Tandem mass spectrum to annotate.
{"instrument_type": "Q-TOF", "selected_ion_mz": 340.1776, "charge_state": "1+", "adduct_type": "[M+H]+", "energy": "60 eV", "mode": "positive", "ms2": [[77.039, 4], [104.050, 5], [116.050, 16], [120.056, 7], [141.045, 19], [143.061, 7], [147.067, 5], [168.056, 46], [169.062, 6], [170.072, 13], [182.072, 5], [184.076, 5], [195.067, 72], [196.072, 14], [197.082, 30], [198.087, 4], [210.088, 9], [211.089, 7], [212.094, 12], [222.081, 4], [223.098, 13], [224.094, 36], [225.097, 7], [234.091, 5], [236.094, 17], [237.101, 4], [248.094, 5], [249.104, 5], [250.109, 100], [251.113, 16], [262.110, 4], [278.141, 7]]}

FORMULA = C18H21N5O2
SMILES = OCCOC1CCCN(c2ncnc3c2ncn3-c2ccccc2)C1
